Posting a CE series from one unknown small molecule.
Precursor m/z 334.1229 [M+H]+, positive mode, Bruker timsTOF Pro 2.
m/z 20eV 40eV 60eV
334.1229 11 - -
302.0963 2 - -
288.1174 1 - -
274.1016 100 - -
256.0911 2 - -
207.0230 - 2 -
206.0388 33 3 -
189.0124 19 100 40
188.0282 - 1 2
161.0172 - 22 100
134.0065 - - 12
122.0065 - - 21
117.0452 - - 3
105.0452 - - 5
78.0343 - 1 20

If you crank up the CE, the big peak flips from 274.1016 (C14H16N3OS+) to 161.0172 (C8H5N2S+).
1. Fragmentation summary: 274.1016 C14H16N3OS+, 206.0388 C9H8N3OS+, 189.0124 C9H5N2OS+, 161.0172 C8H5N2S+, 78.0343 C5H4N+
2. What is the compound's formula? C16H19N3O3S
3. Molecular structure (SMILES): O(C)C(=O)C(NC(=O)c1csc(-c2ccccn2)n1)C(C)CC
